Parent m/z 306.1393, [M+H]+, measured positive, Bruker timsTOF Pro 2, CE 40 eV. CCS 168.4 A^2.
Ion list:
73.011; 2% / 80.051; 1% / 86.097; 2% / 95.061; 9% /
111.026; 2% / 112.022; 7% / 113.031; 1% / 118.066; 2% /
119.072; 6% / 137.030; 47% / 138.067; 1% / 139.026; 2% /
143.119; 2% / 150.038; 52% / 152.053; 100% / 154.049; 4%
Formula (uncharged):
C14H19N5OS
Best-matching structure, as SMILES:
Cc1csc(C(NC(=O)NCc2ccnn2C)C2CC2)n1
